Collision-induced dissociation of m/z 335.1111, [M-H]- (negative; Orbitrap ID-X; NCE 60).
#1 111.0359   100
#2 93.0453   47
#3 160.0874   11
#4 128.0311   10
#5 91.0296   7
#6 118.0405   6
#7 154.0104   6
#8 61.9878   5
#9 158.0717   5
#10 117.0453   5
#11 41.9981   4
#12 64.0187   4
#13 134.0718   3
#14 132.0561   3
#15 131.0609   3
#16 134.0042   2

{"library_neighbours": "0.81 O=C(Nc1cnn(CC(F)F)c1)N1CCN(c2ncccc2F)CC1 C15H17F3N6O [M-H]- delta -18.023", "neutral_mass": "336.1198", "formula": "C16H15F3N4O", "diagnostic_ions": "41.9981 = cyanate", "smiles": "O=C(Nc1cc(F)cc(F)c1)N1CCN(c2ncccc2F)CC1"}
